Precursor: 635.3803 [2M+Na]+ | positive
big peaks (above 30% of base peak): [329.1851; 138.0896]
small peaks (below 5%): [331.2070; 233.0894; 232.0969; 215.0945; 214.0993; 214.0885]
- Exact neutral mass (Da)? 306.1943
- Provide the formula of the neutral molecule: C17H26N2O3
- Candidate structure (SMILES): COc1cccc(CC(C)NC(=O)N2CCC(C)C2CO)c1
- Compound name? 2-(hydroxymethyl)-N-[1-(3-methoxyphenyl)propan-2-yl]-3-methylpyrrolidine-1-carboxamide
- Which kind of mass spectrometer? Bruker timsTOF Pro 2
- Collision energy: 60 eV
- CCS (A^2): 244.6
